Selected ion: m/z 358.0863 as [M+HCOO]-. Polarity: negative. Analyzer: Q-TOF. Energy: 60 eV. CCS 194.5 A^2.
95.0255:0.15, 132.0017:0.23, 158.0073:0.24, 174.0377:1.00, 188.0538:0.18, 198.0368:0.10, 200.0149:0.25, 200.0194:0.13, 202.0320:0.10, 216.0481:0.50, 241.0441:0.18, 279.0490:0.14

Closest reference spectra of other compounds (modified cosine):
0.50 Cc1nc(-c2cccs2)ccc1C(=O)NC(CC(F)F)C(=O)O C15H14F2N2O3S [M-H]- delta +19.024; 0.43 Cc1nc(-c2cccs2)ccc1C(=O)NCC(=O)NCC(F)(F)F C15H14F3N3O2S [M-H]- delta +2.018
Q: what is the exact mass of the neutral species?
313.0885
What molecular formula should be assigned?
C16H15N3O2S
Main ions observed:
241.0441 C13H9N2OS-, 216.0481 C12H10NOS-, 202.0320 C11H8NOS-, 200.0194 C11H6NOS-, 174.0377 C10H8NS-, 158.0073 C9H4NS-, 95.0255 C4H3N2O-
Best-matching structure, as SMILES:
Cc1nc(-c2ccc(C(=O)N3CC(O)(CC#N)C3)cc2)cs1
